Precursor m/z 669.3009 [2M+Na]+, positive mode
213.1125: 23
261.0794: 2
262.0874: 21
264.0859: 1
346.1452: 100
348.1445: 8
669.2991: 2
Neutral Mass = 323.1555
Formula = C17H25NO3S
Smiles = CC(C)(C)C(=O)Nc1cccc(CS(=O)C2CCOCC2)c1
Name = 2,2-dimethyl-N-{3-[(oxane-4-sulfinyl)methyl]phenyl}propanamide
Instrument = Bruker timsTOF Pro 2
Collision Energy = stepped 20/40/60 eV
Ccs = 251.3
